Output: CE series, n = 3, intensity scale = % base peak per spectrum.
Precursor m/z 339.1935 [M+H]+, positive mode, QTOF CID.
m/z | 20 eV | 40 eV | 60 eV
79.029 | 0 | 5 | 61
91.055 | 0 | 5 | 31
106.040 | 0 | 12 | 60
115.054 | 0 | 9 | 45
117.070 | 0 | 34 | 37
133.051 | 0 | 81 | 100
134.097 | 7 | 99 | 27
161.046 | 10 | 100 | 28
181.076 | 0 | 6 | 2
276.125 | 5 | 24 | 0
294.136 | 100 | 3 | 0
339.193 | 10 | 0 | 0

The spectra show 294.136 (C16H16N5O+) as the strongest signal at low energy, with 133.051 (C6H5N4+) taking its place at high energy.
Q: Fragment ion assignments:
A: 294.136 C16H16N5O+, 276.125 C16H14N5+, 161.046 C7H5N4O+, 134.097 C9H12N+, 133.051 C6H5N4+, 117.070 C9H9+, 115.054 C9H7+, 91.055 C7H7+
Q: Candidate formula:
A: C18H22N6O
Q: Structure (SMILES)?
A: Cc1ccc(C(CNC(=O)Cc2nc3ncccn3n2)N(C)C)cc1
